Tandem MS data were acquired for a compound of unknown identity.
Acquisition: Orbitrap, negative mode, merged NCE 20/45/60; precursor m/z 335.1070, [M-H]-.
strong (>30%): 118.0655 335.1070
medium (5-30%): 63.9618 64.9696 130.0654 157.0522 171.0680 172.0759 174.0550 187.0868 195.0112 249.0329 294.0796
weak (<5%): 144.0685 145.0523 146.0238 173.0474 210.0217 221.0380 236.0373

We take [M-H]-, so the intact neutral weighs 335.1070 + 1.0073 = 336.1143 Da.
42 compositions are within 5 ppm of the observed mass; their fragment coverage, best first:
C16H20N2O4S -0.3 ppm, 100%
C10H21N6O3PS +2.8 ppm, 93%
C9H17FN8O3S +4.3 ppm, 93%
The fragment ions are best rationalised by C16H20N2O4S (delta -0.3 ppm, RDBE 8).
Observed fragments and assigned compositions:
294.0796 C14H16NO4S-, loss of acetonitrile (C2H3N)
249.0329 C11H9N2O3S-, loss of C5H10O
210.0217 C9H8NO3S-, loss of C7H11NO
195.0112 C9H7O3S-, loss of C7H12N2O
172.0759 C11H10NO-, loss of C5H9NO3S
157.0522 C10H7NO-, loss of C6H12NO3S
130.0654 C9H8N-, loss of C7H11NO4S
64.9696 HO2S-, loss of C16H18N2O2
63.9618 O2S-, loss of C16H19N2O2
Explained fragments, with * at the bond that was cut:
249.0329 *NS(=O)(=O)c1ccc(-c2c(C)noc2C)cc1
172.0759 *c1ccc(-c2c(C)noc2C)cc1
This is 4-(3,5-DIMETHYL-1,2-OXAZOL-4-YL)-N-[(OXOLAN-2-YL)METHYL]BENZENE-1-SULFONAMIDE (C16H20N2O4S): Cc1noc(C)c1-c1ccc(S(=O)(=O)NCC2CCCO2)cc1
